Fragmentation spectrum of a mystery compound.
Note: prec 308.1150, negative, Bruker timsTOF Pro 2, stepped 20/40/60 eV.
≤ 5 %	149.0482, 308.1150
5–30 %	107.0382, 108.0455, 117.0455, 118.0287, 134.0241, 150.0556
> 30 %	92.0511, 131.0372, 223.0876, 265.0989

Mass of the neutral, [M-H]- basis: 308.1150 + 1.0073 = 309.1223 Da
Candidates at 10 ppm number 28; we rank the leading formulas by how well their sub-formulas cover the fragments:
C16H15N5O2 -1.0 ppm, 100%
C11H16ClN9 +1.8 ppm, 100%
C11H15F4N5O +3.2 ppm, 100%
C13H16FN5O3 -4.7 ppm, 100%
Explained-intensity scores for C16H15N5O2 and C11H16ClN9 are indistinguishable; the molecular formula is C16H15N5O2 (-1.0 ppm, RDBE 12).
Explained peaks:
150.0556 C8H8NO2-, loss of C8H6N4
134.0241 C7H4NO2-, loss of C9H10N4
118.0287 C7H4NO-, loss of C9H10N4O
108.0455 C6H6NO-, loss of C10H8N4O
92.0511 C6H6N-, loss of C10H8N4O2
Explained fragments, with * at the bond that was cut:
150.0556 *Oc1ccccc1NC(C)=O
134.0241 *Oc1ccccc1NC(*)=O
118.0287 *C(=O)Nc1ccccc1*
108.0455 *Nc1ccccc1O*
The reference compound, CC(=O)Nc1ccccc1OCc1nnnn1-c1ccccc1, has the formula C16H15N5O2.
